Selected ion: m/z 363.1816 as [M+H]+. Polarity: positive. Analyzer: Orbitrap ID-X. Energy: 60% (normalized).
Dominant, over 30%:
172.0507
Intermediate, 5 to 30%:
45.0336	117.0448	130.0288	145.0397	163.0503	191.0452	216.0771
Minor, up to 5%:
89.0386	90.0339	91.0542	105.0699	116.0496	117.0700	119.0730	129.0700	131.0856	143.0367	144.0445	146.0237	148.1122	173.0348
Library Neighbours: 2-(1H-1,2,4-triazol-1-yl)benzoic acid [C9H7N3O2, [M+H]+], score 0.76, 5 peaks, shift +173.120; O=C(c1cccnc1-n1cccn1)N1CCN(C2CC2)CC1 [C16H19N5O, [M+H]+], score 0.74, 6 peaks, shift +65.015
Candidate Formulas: C21H22N4O2 (+0.1 ppm), C14H27F4N2O2P (-0.8 ppm), C18H23FN4O3 (-3.0 ppm), C9H25F2N8O3P (-3.3 ppm), C19H27N2O3P (-4.4 ppm); 34 CHNOPSFCl formulas within 5 ppm
Formula: C21H22N4O2
Groups: amide, secondary amine, benzene ring, piperazine
Smiles: c1cc(C2CNCCN2C(=O)c2n[nH]c(=O)c3ccccc23)ccc1CC
